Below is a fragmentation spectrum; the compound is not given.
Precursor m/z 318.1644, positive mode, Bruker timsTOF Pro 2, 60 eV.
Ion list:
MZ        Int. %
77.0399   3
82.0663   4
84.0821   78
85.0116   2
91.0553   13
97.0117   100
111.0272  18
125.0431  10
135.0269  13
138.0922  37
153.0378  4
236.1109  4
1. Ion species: [M+H]+
2. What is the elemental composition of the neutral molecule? C17H23N3OS
3. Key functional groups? amide; pyrrolidine; thiophene; pyrazole
4. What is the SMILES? n1cc(C)cn1CC1CCCN1C(=O)CCCc1cccs1
